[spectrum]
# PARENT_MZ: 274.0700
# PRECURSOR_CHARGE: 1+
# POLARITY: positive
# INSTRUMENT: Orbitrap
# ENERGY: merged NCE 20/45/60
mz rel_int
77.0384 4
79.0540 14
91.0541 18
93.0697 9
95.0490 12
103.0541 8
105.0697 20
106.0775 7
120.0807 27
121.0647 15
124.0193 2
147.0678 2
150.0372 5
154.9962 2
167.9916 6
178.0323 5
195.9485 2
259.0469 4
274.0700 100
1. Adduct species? [M+H]+
2. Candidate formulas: C9H11F4NO4 (+1.1 ppm), C15H12FNOS (+1.3 ppm), C7H16FN3O3S2 (+3.7 ppm), C8H16ClNO7 (+4.4 ppm), C6H13ClFN5O4 (-4.7 ppm); 13 CHNOPSFCl formulas within 5 ppm
3. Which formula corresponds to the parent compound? C15H12FNOS
4. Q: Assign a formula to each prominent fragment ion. 106.0775 C8H10+, 105.0697 C8H9+, 103.0541 C8H7+, 93.0697 C7H9+, 91.0541 C7H7+
5. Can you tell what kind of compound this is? Organoheterocyclic compounds / Benzothiazoles
6. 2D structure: Cc1ccc(C)c(-n2sc3cc(F)ccc3c2=O)c1
